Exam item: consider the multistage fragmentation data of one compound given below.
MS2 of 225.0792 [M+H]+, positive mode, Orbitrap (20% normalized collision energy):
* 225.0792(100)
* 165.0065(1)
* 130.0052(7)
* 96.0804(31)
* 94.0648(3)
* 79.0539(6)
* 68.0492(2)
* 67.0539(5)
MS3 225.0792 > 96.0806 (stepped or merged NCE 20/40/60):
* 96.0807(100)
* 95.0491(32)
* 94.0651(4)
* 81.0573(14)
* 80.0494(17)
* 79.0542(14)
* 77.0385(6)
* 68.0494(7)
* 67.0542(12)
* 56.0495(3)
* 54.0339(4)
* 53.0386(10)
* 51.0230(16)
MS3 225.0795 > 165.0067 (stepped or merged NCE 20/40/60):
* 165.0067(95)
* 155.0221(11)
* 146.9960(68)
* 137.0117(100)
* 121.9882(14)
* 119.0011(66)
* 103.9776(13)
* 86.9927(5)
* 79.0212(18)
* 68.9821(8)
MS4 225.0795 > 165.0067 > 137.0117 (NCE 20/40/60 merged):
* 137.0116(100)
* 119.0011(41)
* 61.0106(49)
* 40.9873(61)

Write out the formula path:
C11H14ClN2O+ -(C5H4ClNO)-> C6H10N+
Formula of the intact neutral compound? C11H13ClN2O. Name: Ropanicant. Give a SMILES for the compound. c1nc(Cl)ccc1OCC1CC2CC2N1.
